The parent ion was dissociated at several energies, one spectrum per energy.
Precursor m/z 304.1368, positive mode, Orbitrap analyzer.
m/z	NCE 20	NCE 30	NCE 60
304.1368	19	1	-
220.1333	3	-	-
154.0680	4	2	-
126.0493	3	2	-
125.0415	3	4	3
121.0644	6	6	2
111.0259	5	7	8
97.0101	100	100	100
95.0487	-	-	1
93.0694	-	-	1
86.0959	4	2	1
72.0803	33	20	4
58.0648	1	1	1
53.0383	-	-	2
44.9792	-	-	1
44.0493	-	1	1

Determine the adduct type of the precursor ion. [M+H]+
Assign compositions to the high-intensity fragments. 97.0101 C5H5S+; 72.0803 C4H10N+
Deduce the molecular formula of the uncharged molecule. C17H21NO2S
Enter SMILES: CCCN(Cc1ccsc1)C(=O)C(C)Oc1ccccc1
